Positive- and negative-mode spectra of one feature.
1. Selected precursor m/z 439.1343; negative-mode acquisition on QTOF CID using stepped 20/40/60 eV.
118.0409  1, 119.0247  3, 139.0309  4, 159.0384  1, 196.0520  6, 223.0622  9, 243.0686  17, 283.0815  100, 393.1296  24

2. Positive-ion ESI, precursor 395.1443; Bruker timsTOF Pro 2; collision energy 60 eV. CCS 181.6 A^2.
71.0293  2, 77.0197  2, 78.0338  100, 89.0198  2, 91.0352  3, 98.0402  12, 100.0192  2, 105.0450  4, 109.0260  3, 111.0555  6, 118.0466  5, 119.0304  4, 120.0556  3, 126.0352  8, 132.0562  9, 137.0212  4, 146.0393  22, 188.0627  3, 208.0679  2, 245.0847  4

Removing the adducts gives 394.1361 from 439.1343 as [M+HCOO]-; 394.1370 from 395.1443 as [M+H]+.
{"formula": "C17H17F3N6O2", "fragments": "from the [M+H]+ precursor, 245.0847 C9H11F2N4O2+, 118.0466 C5H6F2N+, 111.0555 C5H7N2O+, 109.0260 C4H4F3+, 78.0338 C5H4N+", "smiles": "N#CCCCNC(=O)N1CCC(c2nc(-c3ccccn3)no2)(C(F)(F)F)C1", "name": "N-(3-cyanopropyl)-3-[3-(pyridin-2-yl)-1,2,4-oxadiazol-5-yl]-3-(trifluoromethyl)pyrrolidine-1-carboxamide"}
